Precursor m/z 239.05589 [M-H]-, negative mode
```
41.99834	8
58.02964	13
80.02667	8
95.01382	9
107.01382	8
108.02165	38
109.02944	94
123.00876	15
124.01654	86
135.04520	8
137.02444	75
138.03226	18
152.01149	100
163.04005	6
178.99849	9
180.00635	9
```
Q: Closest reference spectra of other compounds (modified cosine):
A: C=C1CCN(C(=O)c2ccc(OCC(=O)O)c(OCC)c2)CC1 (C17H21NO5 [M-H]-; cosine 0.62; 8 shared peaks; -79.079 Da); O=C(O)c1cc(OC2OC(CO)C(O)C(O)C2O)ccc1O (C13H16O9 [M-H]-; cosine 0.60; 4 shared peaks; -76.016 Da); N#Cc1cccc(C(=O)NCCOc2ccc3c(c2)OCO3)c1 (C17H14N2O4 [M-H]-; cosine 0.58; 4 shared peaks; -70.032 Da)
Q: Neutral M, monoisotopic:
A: 240.0634
Q: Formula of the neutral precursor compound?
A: C11H12O6
Q: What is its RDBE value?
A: 6
Q: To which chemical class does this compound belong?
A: Benzoic acids and derivatives
Q: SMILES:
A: COc1c(O)cc2c(c1O)C(C(C)O)OC2=O
Q: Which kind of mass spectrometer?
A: Orbitrap ID-X
Q: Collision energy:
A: NCE 60%
